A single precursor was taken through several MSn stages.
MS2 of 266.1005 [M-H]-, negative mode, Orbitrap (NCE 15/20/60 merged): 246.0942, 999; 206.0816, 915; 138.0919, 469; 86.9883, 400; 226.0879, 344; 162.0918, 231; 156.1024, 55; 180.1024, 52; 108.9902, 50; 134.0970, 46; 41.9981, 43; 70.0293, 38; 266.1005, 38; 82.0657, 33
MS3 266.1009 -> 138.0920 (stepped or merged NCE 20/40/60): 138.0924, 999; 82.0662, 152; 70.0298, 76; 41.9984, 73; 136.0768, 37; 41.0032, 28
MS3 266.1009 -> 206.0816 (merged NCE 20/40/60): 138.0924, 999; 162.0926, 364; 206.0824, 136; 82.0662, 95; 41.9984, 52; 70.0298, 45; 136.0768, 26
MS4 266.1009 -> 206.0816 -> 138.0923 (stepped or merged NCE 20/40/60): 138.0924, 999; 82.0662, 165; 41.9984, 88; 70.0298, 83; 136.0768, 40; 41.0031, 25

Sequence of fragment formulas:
C11H15F3NO3- -(C3H3F3O2)-> C8H12NO-
C11H15F3NO3- -(F3H3)-> C11H12NO3- -(C3O2)-> C8H12NO-
{"formula": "C11H16F3NO3", "smiles": "O=C(O)CCC1CCCN(C(=O)CC(F)(F)F)C1"}
